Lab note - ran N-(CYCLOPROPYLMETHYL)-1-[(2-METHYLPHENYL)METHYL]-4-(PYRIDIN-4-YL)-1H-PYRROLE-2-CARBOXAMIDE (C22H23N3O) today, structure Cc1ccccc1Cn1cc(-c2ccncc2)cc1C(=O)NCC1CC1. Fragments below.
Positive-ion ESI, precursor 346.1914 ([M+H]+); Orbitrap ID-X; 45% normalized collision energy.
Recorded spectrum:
msms <- data.frame(mz = c(249.139, 105.070, 171.055, 275.118, 346.191, 157.076, 144.068, 212.082, 170.071, 242.129, 145.076, 224.118),
  intensity = c(100, 39, 33, 22, 22, 5, 4, 3, 2, 2, 2, 2))
